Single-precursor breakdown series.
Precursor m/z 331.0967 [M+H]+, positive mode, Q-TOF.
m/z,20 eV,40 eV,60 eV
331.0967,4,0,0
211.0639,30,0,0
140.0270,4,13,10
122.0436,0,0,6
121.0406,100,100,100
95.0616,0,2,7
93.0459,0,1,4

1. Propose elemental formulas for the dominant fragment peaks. 211.0639 C10H12ClN2O+, 140.0270 C7H7ClN+
2. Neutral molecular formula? C16H15ClN4O2
3. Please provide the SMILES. c1ccc(Cl)c(N2CCC(NC(=O)Nc3ccncc3)C2=O)c1
